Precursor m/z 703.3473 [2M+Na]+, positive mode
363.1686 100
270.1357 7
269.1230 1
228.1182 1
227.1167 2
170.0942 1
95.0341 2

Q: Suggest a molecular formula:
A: C20H24N2O3
Q: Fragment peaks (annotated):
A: 363.1686 C20H24N2NaO3+
Q: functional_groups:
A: amide; benzene ring
Q: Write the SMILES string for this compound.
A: CCc1ccc(CN(C)C(=O)CNC(=O)COc2ccccc2)cc1
Q: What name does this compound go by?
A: N-({[(4-ethylphenyl)methyl](methyl)carbamoyl}methyl)-2-phenoxyacetamide
Q: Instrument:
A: Bruker timsTOF Pro 2
Q: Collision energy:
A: 60 eV
Q: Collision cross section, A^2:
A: 270.2
